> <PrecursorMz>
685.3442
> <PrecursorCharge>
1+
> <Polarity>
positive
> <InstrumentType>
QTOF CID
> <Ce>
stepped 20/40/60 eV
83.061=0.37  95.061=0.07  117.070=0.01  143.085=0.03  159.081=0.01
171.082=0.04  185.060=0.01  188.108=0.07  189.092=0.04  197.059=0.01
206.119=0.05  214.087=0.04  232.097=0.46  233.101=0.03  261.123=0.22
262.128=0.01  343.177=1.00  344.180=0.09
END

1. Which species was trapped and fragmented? [2M+H]+
2. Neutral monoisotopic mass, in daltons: 342.1692
3. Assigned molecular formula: C18H22N4O3
4. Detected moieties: carboxylic acid; urea; benzene ring; piperidine; pyrazole
5. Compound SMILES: Cn1cc(CNC(=O)N2CCC(c3ccccc3C(=O)O)CC2)cn1
